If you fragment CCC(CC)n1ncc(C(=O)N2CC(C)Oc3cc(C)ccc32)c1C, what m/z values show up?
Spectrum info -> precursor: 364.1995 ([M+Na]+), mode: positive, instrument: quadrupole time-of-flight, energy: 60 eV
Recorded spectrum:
93.069; 100.0
110.038; 28.8
130.066; 60.2
215.130; 8.2
230.152; 2.6
